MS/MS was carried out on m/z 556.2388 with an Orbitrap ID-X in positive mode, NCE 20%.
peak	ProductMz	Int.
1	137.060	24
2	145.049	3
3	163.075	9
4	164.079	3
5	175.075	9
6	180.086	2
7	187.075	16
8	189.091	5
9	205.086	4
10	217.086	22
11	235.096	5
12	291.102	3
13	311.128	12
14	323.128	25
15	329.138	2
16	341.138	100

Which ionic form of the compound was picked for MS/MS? [M+NH4]+
Candidate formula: C26H34O12
Please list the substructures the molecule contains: phenol, alcohol, methoxy, glycoside, benzene ring
Write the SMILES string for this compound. COc1cc(CC2(O)COC(c3ccc(OC4OC(CO)C(O)C(O)C4O)c(OC)c3)C2CO)ccc1O
Identified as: Olivil 4'-O-beta-D-glucopyranoside
